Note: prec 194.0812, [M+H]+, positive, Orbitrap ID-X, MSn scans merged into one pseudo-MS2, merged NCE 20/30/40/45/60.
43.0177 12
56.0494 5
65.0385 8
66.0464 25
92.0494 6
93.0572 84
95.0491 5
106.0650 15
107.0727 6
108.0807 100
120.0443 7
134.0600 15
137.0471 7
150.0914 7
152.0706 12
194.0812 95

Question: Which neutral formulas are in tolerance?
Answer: C10H11NO3 (+0.2 ppm), C8H13F2NS (+1.3 ppm), C5H12ClN5O (+4.6 ppm)
Question: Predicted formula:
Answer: C10H11NO3
Question: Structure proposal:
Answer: CC(=O)N(C)c1ccc(C(=O)O)cc1
